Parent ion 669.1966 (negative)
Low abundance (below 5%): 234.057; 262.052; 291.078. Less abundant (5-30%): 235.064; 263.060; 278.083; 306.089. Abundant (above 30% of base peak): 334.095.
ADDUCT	[2M-H]-
FORMULA	C17H13N5O3
FRAGMENTS	334.095 C17H12N5O3-
NAME	5-methoxy-N-[3-(1H-1,2,3,4-tetrazol-5-yl)phenyl]-1-benzofuran-3-carboxamide
SMILES	COc1ccc2occ(C(=O)Nc3cccc(-c4nnn[nH]4)c3)c2c1
INSTRUMENT	Bruker timsTOF Pro 2
COLLISION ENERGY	20/40/60 eV combined
CCS	267.8
